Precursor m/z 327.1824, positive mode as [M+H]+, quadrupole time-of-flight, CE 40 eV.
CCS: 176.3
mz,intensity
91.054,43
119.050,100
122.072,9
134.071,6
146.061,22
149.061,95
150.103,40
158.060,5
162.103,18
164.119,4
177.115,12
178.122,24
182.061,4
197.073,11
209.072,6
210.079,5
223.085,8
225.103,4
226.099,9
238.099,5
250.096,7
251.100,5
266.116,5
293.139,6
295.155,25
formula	C18H22N4O2
smiles	CCNc1cc2c(nn1)CCN(C(=O)c1ccccc1COC)C2
